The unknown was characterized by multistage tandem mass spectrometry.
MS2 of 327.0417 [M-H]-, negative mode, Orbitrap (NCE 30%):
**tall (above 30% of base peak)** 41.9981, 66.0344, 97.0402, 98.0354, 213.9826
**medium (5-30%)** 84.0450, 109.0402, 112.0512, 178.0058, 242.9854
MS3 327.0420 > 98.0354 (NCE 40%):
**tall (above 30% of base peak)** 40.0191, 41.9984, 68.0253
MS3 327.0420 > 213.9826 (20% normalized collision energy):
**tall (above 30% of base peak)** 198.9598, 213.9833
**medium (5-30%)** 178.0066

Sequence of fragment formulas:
C13H13Cl2N4O2- -(C10H9Cl2NO)-> C3H4N3O-
C13H13Cl2N4O2- -(C4H7N3O)-> C9H6Cl2NO-
FORMULA: C13H14Cl2N4O2
SMILES: c1cc(C(C)NC(=O)Cn2cc(CO)nn2)c(Cl)cc1Cl
